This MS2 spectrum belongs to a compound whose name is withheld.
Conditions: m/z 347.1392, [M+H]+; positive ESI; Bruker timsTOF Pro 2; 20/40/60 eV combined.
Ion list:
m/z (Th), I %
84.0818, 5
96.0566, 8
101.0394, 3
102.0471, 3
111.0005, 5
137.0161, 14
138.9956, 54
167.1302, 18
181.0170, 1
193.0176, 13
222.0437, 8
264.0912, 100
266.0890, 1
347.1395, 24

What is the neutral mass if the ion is [M+H]+? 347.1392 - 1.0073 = 346.1319 Da.
80 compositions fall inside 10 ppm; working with C16H19ClN6O (+3.0 ppm; RDBE 10).
Product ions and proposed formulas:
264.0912 C13H15ClN3O+, loss of C3H5N3
222.0437 C10H9ClN3O+, loss of C6H11N3
193.0176 C9H6ClN2O+, loss of C7H14N4
167.1302 C8H15N4+, loss of C8H5ClN2O
111.0005 C6H4Cl+, loss of C10H16N6O
96.0566 C4H6N3+, loss of C12H14ClN3O
84.0818 C5H10N+, loss of C11H10ClN5O
Fragmentation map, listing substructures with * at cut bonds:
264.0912 *CN(CCC)Cc1nnc(-c2ccccc2Cl)o1
193.0176 *Cc1nnc(-c2ccccc2Cl)o1
167.1302 *CN(CCC)Cc1nncn1C
111.0005 *c1ccccc1Cl
Answer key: {[5-(2-chlorophenyl)-1,3,4-oxadiazol-2-yl]methyl}[(4-methyl-4H-1,2,4-triazol-3-yl)methyl]propylamine (C16H19ClN6O); SMILES c1ccc(Cl)c(-c2nnc(CN(CCC)Cc3nncn3C)o2)c1
